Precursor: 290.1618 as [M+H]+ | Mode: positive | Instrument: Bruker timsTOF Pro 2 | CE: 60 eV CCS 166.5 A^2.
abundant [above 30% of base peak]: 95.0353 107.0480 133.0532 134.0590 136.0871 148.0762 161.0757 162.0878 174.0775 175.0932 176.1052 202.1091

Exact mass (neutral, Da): 289.1539. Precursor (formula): C14H20N5O2+. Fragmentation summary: 202.1091 C10H12N5+; 174.0775 C8H8N5+. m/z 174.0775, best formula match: C8H8N5+. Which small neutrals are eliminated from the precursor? C4H8O2 (C4H8O2) to 202.1091. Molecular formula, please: C14H19N5O2. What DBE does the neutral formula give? 8. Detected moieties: ester; methoxy; aniline nitrogen; pyrrolidine; pyrimidine. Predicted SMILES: CCCc1cc(N2CCCC2C(=O)OC)n2ncnc2n1.
